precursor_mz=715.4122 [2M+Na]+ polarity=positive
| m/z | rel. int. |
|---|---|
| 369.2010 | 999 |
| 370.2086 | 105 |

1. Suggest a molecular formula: C17H26N6O2
2. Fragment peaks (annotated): 369.2010 C17H26N6NaO2+
3. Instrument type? Bruker timsTOF Pro 2
4. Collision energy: 40 eV
5. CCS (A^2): 263.9
